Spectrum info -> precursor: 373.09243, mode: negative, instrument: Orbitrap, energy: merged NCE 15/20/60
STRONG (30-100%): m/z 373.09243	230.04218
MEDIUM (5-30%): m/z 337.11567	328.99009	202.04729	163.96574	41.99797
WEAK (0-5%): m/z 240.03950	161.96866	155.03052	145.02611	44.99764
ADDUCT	[M+Cl]-
NEUTRAL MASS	338.1242
CANDIDATE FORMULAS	C22H20ClF (-2.2 ppm), C11H19FN4O7 (-2.2 ppm), C23H15FN2 (+3.3 ppm), C17H17F3N2O2 (-3.5 ppm), C16H23N2O2PS (+3.7 ppm); 35 CHNOPSFCl formulas within 5 ppm
FORMULA	C17H17F3N2O2
GROUPS	alcohol, urea, benzene ring, trifluoromethyl
SMILES	Cc1ccc(NC(=O)NCC(O)c2ccc(C(F)(F)F)cc2)cc1
